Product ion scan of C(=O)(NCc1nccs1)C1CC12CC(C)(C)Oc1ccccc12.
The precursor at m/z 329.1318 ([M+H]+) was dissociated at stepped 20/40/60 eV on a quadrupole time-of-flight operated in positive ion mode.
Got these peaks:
215.108 100 C14H15O2+
131.050 58 C9H7O+
329.133 44 C18H21N2O2S+
115.033 40 C4H7N2S+
179.086 37 C14H11+
103.055 33 C8H7+
159.045 32 C10H7O2+
197.097 31 C14H13O+
CCS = 169.4
